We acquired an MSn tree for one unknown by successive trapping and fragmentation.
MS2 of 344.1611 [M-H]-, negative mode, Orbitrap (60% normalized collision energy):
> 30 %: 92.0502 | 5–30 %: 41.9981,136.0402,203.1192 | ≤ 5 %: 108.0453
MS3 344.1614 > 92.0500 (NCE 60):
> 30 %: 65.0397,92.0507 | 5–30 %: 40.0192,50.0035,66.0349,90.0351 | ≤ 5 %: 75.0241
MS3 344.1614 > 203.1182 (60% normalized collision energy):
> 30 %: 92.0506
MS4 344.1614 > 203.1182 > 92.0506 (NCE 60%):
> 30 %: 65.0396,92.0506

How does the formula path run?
C18H22N3O4- -(C12H16N2O4)-> C6H6N-
C18H22N3O4- -(C6H7NO3)-> C12H15N2O- -(C6H9NO)-> C6H6N-
- Top-ranked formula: C18H23N3O4
- Predicted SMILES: O=C(O)c1ccc(NC(=O)C2CCN(C(=O)N3CCCC3)CC2)cc1
